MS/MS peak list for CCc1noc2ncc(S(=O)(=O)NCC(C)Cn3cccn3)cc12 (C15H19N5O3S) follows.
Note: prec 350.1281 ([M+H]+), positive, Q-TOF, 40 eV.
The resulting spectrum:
69.0449 (10, C3H5N2+), 72.0811 (5, C4H10N+), 81.0449 (19, C4H5N2+), 91.0293 (6, C5H3N2+), 92.0133 (10), 119.0246 (44, C6H3N2O+), 123.0922 (100, C7H11N2+), 135.0195 (11), 147.0312 (8), 147.0559 (57, C8H7N2O+), 166.9916 (9, C6H3N2O2S+), 175.0624 (62), 182.9869 (51, C6H3N2O3S+), 211.0181 (58, C8H7N2O3S+), 212.0153 (11)
Ion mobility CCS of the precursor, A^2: 184.5
